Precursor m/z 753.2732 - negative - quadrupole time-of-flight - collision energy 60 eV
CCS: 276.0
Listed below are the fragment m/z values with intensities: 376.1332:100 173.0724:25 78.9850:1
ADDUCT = [2M-H]-
FORMULA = C18H23N3O4S
PRECURSOR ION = C36H45N6O8S2-
GROUPS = amide; sulfone; methoxy; benzene ring; pyrazole
SMILES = C1CC(S(C)(=O)=O)CCC1NC(=O)c1cc(-c2cccc(OC)c2)n[nH]1
NAME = N-(4-methanesulfonylcyclohexyl)-3-(3-methoxyphenyl)-1H-pyrazole-5-carboxamide
